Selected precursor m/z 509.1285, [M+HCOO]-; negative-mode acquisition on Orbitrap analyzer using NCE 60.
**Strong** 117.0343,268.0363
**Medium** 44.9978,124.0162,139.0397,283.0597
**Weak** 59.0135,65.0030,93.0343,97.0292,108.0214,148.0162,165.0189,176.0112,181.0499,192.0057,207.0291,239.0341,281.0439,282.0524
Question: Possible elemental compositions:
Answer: C14H27F2N4O7PS (-0.7 ppm), C27H20N4O2S (-0.9 ppm), C16H28ClF6O4P (-3.2 ppm), C22H24O11 (-3.4 ppm), C20H27Cl2FN2O5 (+4.7 ppm); 176 CHNOPSFCl formulas within 5 ppm
Question: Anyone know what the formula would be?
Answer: C22H24O11
Question: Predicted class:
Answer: Organic oxygen compounds > Organooxygen compounds > Carbohydrates and carbohydrate conjugates
Question: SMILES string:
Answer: COc1cc(O)c2c(=O)cc(C3(O)C=CC(OC4OC(CO)C(O)C(O)C4O)C=C3)oc2c1
